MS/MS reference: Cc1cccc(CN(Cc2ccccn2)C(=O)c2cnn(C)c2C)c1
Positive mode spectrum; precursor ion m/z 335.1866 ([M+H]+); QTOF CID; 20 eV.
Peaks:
strong, over 30%	123.056 [C6H7N2O+]	201.139	335.187 [C20H23N4O+]
medium, 5 to 30%	105.070 [C8H9+]	135.056 [C7H7N2O+]	239.118 [C15H15N2O+]
weak, up to 5%	213.114 [C12H13N4+]
